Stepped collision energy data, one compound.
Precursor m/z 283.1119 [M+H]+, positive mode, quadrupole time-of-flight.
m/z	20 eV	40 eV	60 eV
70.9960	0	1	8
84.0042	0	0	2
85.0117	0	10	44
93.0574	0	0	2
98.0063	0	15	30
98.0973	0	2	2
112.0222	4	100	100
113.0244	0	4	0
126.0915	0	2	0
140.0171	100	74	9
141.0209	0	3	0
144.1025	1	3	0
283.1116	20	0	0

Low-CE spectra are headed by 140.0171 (C6H6NOS+); high-CE spectra are headed by 112.0222 (C5H6NS+).
Q: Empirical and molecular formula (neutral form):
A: C13H18N2O3S
Q: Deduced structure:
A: CC1CN(C(=O)CCc2cscn2)CCC1C(=O)O
